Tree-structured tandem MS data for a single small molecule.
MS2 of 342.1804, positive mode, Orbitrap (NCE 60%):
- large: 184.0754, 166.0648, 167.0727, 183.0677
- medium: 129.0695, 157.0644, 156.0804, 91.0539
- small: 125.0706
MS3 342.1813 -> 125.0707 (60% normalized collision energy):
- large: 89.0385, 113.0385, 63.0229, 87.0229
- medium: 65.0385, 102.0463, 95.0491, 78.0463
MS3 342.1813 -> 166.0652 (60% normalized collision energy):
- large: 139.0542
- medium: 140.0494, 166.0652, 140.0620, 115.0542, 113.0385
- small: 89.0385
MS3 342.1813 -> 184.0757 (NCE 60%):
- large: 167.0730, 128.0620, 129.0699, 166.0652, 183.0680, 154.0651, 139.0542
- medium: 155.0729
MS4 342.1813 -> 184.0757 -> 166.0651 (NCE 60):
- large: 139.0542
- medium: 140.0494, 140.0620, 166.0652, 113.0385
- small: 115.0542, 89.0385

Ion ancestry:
C19H24N3O3+ -(C13H15NO2)-> C6H9N2O+
C19H24N3O3+ -(C7H16N2O3)-> C12H8N+
C19H24N3O3+ -(C7H14N2O2)-> C12H10NO+ -(H2O)-> C12H8N+
Adduct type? [M+H]+. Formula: C19H23N3O3. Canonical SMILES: COCC(=O)N1CCN(C(=O)c2c[nH]cc2Cc2ccccc2)CC1.
